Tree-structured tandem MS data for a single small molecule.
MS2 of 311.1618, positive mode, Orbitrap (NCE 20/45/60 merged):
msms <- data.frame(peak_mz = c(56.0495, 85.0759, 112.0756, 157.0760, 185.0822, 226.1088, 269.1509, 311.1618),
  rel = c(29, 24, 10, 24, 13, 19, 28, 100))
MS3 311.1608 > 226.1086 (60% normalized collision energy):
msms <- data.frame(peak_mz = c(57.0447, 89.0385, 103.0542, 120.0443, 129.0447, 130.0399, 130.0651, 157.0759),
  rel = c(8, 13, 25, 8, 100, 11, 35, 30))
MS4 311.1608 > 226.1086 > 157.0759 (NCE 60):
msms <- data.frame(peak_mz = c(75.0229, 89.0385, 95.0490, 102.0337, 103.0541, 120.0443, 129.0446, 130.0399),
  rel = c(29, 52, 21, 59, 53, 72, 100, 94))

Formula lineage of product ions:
C16H19N6O+ -(C4H7NO)-> C12H12N5+
Adduct: [M+H]+
Formula: C16H18N6O
Smiles: CC(=O)N1CCN(c2nn3c(C)nnc3c3ccccc23)CC1
Name: 1-(4-{3-methyl-[1,2,4]triazolo[3,4-a]phthalazin-6-yl}piperazin-1-yl)ethan-1-one
